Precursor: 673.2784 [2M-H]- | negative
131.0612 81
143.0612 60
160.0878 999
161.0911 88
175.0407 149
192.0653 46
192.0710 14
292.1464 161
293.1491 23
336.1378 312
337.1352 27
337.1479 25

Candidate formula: C19H19N3O3
SMILES: O=C(CCc1ccc(C(=O)O)cc1)NCCc1nc2ccccc2[nH]1
Instrument: Bruker timsTOF Pro 2
Collision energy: 60 eV
Collision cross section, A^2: 252.1
